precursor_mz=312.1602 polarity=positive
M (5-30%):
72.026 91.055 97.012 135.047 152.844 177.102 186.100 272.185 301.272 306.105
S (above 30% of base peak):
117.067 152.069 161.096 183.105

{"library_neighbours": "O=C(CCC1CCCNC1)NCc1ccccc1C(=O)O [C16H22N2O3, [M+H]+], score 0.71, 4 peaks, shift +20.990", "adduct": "[M+H]+", "formula": "C19H21NO3", "fragments": "183.105 C13H13N+; 161.096 C11H13O+; 152.069 C8H10NO2+; 91.055 C7H7+", "smiles": "C1CC(NC(=O)c2occ3c2CCC3)(c2ccccc2)CCO1", "instrument": "Bruker timsTOF Pro 2", "collision_energy": "20/40/60 eV combined", "ccs": "248.1"}
